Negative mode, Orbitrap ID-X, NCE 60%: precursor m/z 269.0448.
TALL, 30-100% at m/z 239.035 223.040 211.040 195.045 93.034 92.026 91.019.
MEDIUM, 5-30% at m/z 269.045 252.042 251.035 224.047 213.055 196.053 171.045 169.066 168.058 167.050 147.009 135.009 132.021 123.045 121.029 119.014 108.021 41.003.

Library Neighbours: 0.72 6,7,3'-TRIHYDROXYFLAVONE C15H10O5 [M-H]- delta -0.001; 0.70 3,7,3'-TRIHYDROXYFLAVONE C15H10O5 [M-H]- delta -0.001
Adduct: [M-H]-
Candidate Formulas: C15H10O5 (-2.8 ppm), C7H12ClFN4O4 (-3.8 ppm), C6H12F2N6S2 (-4.5 ppm), C8H15FN2O3S2 (+4.7 ppm); 18 CHNOPSFCl formulas within 5 ppm
Formula: C15H10O5
Precursor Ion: C15H9O5-
Np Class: Shikimates and Phenylpropanoids / Flavonoids
Smiles: c1cc(-c2oc3cc(O)ccc3c(=O)c2O)ccc1O
Name: 3,7,4'-Trihydroxyflavone
Reported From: Pterocarpus marsupium, Dorycnium pentaphyllum, Baptisia simplicifolia and others
